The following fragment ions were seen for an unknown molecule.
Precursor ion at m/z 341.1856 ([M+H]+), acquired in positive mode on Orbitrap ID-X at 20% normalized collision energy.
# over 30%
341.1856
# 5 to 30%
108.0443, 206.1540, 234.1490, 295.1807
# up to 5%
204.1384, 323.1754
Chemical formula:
C20H24N2O3
Structure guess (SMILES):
C(O)(C(=O)N1CCC(Cc2ccc(OC)cc2)CC1)c1cccnc1
